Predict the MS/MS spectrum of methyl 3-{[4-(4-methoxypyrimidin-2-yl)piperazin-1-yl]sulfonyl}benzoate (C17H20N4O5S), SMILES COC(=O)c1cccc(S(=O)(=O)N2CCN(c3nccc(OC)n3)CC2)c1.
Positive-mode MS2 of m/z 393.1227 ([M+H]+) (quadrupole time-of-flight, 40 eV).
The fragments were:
| m/z | rel. int. | ion |
|---|---|---|
| 109.040 | 3 | C5H5N2O+ |
| 126.067 | 100 | C5H8N3O+ |
| 138.067 | 9 | C6H8N3O+ |
| 139.074 | 7 |  |
| 152.083 | 17 | C7H10N3O+ |
| 164.083 | 4 | C8H10N3O+ |
| 193.109 | 3 | C9H13N4O+ |
| 393.123 | 6 | C17H21N4O5S+ |
